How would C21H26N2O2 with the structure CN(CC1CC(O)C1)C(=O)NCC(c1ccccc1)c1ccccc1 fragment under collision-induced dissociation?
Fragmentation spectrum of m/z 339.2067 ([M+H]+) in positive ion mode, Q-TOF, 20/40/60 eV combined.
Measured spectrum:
67.055 11 <C5H7+>; 77.039 4 <C6H5+>; 98.097 29 <C6H12N+>; 103.055 12 <C8H7+>; 116.108 100 <C6H14NO+>; 142.087 5 <C7H12NO2+>; 165.071 10 <C13H9+>; 166.078 12 <C13H10+>; 179.086 4 <C14H11+>; 181.102 12 <C14H13+>; 321.196 9 <C21H25N2O+>; 339.208 31 <C21H27N2O2+>
CCS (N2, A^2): 184.8
